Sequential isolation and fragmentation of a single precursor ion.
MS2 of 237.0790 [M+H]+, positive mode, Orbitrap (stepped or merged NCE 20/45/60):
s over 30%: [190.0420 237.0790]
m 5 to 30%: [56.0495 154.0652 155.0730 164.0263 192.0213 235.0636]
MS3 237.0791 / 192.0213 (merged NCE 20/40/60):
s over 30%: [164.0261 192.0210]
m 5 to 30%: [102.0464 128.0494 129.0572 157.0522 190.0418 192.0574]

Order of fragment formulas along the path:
C12H14ClN2O+, minus C2H7N gives C10H7ClNO+
Question: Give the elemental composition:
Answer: C12H13ClN2O
Question: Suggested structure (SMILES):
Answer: O=C1Nc2cc(Cl)ccc2C12CCNCC2
